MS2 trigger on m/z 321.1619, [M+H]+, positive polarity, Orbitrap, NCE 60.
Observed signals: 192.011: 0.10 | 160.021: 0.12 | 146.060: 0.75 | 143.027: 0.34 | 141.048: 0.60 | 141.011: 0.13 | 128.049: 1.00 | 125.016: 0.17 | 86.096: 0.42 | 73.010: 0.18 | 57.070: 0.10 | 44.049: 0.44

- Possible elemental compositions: C12H24F4N2OS (+0.2 ppm), C19H25ClO2 (+1.0 ppm), C10H21FN8OS (+1.0 ppm), C8H23F2N6O3P (+2.8 ppm), C17H24N2O2S (-3.8 ppm); 17 CHNOPSFCl formulas within 5 ppm
- Molecular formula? C17H24N2O2S
- What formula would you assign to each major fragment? 192.011 C9H6NO2S+; 128.049 C9H6N+; 86.096 C5H12N+; 57.070 C4H9+
- Deduced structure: CCCCN(CCCC)S(=O)(=O)c1cccc2cccnc12
- Give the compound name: N,N-dibutyl-8-quinolinesulfonamide
